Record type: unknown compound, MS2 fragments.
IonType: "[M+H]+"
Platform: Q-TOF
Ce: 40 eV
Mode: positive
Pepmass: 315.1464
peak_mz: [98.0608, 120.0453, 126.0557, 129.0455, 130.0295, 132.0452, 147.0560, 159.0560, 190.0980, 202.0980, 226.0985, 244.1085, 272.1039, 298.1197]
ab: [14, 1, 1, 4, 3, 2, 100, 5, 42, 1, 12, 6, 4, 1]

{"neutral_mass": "314.1379", "precursor_ion": "C16H19N4O3+", "fragments": "272.1039 C14H14N3O3+; 244.1085 C13H14N3O2+; 226.0985 C13H12N3O+; 190.0980 C10H12N3O+; 159.0560 C9H7N2O+; 147.0560 C8H7N2O+; 129.0455 C8H5N2+; 98.0608 C5H8NO+", "formula": "C16H18N4O3", "rdbe": "10", "groups": "amide, lactam, benzene ring, pyrimidine", "smiles": "c1(=O)[nH]c(CN(C)C(=O)C2CC(=O)N(C)C2)nc2ccccc12"}
